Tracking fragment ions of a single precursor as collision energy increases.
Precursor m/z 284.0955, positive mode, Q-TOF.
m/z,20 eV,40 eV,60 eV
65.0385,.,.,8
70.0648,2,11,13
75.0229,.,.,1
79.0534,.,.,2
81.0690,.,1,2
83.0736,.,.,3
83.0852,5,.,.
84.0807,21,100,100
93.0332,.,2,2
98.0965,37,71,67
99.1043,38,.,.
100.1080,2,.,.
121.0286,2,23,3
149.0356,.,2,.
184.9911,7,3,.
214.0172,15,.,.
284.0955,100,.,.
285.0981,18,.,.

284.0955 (C13H18NO4S+) rules the low-energy spectrum, and 84.0807 (C5H10N+) rules the high-energy one.
adduct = [M+H]+
formula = C13H17NO4S
smiles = CC1CCCN(S(=O)(=O)c2cccc(C(=O)O)c2)C1
